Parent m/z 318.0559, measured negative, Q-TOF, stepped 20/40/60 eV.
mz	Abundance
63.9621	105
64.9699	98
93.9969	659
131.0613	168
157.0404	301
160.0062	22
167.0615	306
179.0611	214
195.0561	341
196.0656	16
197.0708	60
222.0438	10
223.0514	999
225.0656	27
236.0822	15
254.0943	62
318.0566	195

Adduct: [M-H]-
Neutral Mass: 319.0627
Formula: C14H13N3O4S
Groups: amide; sulfonamide; benzene ring; indole; furan
Smiles: CNS(=O)(=O)c1cc(C(=O)Nc2cccc3[nH]ccc23)co1
